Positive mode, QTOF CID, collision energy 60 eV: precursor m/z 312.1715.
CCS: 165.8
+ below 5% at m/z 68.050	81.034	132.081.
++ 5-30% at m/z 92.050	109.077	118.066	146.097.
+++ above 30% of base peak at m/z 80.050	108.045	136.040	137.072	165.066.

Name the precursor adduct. [M+H]+
Candidate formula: C18H21N3O2
2D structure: c12ccccc1N(C(=O)c1c(C)c(C)nn(C)c1=O)CC(C)C2
